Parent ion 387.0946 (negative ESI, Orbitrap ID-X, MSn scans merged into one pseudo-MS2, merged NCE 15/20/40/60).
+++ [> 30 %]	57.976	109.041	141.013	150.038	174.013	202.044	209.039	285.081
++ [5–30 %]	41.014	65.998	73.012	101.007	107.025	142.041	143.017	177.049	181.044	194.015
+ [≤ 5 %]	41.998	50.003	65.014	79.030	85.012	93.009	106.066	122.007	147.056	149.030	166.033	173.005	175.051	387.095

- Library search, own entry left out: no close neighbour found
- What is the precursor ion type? [M-H]-
- Best-fit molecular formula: C18H20N4O2S2
- Which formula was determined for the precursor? C18H19N4O2S2-
- Anyone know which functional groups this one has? amide; nitrile; thioether; thiophene; pyrimidine
- SMILES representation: CCC(Sc1nc(=O)cc(C)[nH]1)C(=O)Nc1sc2c(c1C#N)CCCC2
